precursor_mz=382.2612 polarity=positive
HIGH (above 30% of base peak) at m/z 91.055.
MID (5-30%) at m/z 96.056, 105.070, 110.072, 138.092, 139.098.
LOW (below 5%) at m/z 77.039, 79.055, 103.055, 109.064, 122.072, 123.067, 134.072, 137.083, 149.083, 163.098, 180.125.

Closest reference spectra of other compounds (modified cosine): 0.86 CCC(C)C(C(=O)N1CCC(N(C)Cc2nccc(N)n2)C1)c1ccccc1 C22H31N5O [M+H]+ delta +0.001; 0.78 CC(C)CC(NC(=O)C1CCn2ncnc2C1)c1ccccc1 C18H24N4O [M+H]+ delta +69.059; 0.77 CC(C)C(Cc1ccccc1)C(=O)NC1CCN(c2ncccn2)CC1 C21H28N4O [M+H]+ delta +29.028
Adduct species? [M+H]+
Identify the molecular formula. C22H31N5O
What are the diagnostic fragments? 91.055 = benzyl/tropylium
Suggested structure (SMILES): CC(C)C(Cc1ccccc1)C(=O)N1CCC(N(C)Cc2nccc(N)n2)C1
MS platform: Bruker timsTOF Pro 2
Which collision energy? 60 eV
CCS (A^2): 187.4
